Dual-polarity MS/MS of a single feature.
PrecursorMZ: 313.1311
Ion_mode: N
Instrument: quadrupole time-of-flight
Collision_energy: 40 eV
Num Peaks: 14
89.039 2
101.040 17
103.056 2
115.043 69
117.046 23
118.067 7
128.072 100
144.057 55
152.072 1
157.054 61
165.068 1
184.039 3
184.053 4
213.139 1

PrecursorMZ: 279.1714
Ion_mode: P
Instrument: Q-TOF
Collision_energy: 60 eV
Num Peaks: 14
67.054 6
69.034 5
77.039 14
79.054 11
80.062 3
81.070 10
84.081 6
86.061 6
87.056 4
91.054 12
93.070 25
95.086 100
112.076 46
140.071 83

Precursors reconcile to 278.1617 from 313.1311 as [M+Cl]-, 278.1641 from 279.1714 as [M+H]+.
1. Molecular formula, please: C15H22N2O3
2. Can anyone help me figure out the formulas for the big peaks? from the [M+Cl]- precursor, 128.072 C6H10NO2-, 118.067 C8H8N-, 117.046 C7H5N2-
3. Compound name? 2-(cyclohex-1-en-1-yl)-N-[2-(2,6-dioxopiperidin-1-yl)ethyl]acetamide
4. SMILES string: O=C(CC1=CCCCC1)NCCN1C(=O)CCCC1=O
